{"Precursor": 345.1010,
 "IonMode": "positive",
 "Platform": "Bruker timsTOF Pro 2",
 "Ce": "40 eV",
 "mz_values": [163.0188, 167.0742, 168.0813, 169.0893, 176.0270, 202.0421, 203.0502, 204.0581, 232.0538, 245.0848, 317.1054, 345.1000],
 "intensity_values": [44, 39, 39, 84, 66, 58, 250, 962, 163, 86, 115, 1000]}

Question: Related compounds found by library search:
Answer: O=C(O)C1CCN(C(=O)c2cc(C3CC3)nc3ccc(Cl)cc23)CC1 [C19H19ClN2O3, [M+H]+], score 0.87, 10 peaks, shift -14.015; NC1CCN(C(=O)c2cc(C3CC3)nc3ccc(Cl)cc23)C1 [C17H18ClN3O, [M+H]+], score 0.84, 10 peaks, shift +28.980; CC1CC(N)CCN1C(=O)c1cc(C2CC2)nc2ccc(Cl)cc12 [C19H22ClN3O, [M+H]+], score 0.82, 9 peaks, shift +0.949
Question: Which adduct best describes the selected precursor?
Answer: [M+H]+
Question: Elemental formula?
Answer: C18H17ClN2O3
Question: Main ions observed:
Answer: 317.1054 C17H18ClN2O2+; 232.0538 C13H11ClNO+; 204.0581 C12H11ClN+
Question: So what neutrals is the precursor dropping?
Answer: CO (carbon monoxide) to 317.1054
Question: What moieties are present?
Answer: carboxylic acid, amide, benzene ring, pyridine, pyrrolidine, aryl chloride
Question: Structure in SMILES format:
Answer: O=C(O)C1CCN(C(=O)c2cc(C3CC3)nc3ccc(Cl)cc23)C1
